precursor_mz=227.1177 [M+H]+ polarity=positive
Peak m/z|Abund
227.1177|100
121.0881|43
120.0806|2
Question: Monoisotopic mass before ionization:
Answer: 226.1106
Question: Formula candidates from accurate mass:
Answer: C14H14N2O (-0.8 ppm), C6H18N4O3S (+2.0 ppm), C9H14F4N2 (+4.9 ppm); 4 CHNOPSFCl formulas within 5 ppm
Question: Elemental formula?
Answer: C14H14N2O
Question: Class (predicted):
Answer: Carbonyl compounds
Question: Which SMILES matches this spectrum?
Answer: CC(C)(C(=O)c1cccnc1)c1cccnc1
Question: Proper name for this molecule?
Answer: metyrapone
Question: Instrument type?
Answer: Orbitrap ID-X
Question: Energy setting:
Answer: NCE 20%
